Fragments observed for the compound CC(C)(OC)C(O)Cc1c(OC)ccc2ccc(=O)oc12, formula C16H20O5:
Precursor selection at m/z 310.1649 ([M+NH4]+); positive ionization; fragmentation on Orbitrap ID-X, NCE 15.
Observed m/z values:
strong (>30%): 261.112 [C15H17O4+]
medium (5-30%): 189.055 [C11H9O3+] 243.102 [C15H15O3+]
